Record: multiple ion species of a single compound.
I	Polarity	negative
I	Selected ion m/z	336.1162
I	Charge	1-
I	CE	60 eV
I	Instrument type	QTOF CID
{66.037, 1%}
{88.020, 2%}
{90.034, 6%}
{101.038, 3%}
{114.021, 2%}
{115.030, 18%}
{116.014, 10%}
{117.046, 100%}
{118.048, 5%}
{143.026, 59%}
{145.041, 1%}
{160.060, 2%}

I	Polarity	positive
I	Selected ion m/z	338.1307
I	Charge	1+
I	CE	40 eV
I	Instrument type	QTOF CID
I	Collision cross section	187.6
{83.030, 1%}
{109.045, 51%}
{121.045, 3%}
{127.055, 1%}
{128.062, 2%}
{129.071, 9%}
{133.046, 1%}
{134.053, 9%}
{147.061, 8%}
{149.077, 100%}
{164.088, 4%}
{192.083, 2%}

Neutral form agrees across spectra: 337.1235 from 336.1162 as [M-H]-; 337.1234 from 338.1307 as [M+H]+.
1. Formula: C19H16FN3O2
2. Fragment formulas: from the [M-H]- precursor, 143.026 C8H3N2O-, 117.046 C7H5N2-, 116.014 C7H2NO-, 115.030 C7H3N2-, 90.034 C6H4N-
3. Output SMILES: N#Cc1ccc(NC(=O)C(=O)N2CCC(c3cccc(F)c3)C2)cc1
